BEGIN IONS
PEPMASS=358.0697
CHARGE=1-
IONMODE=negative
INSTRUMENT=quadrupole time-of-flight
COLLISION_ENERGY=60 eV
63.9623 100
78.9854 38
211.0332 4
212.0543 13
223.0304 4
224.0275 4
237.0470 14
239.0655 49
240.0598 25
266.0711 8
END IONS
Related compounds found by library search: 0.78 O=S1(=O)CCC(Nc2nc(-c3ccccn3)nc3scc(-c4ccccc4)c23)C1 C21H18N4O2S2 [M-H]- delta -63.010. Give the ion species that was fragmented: [M-H]-. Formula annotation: C17H17N3O2S2. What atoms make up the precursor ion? C17H16N3O2S2-. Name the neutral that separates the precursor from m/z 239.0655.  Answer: C3H5NO2S. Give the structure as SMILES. Cc1ccc(-c2csc3ncnc(NC4CCS(=O)(=O)C4)c23)cc1.
